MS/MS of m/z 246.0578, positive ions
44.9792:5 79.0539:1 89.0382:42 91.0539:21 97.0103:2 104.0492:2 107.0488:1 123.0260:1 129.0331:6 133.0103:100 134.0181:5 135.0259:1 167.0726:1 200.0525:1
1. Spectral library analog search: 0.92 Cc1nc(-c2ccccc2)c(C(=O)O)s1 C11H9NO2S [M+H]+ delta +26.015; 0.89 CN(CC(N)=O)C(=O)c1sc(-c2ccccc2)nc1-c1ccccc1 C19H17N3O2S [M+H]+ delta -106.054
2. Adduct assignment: [M+H]+
3. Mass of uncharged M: 245.0510
4. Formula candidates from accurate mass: C13H11NO2S (-2.1 ppm), C10H9F2NO4 (+2.3 ppm), C5H13ClFN5OS (-3.3 ppm), C6H14ClFN3O2P (+3.7 ppm); 11 CHNOPSFCl formulas within 5 ppm
5. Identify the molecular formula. C13H11NO2S
6. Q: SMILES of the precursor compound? O=C(O)c1sc(C2CC2)nc1-c1ccccc1
7. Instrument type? Orbitrap ID-X
8. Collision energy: NCE 60
